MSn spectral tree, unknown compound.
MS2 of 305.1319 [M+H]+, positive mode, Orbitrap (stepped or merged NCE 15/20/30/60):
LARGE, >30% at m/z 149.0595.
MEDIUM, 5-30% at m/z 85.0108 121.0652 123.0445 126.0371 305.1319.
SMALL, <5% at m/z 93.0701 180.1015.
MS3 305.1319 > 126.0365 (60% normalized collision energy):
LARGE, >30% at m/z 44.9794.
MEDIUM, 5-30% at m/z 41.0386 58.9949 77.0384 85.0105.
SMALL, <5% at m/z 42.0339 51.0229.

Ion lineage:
C16H21N2O2S+ -(C10H13NO2)-> C6H8NS+
Formula: C16H20N2O2S
Smiles: Cc1nc(C)c(CN(C)Cc2ccc3c(c2)OCCO3)s1
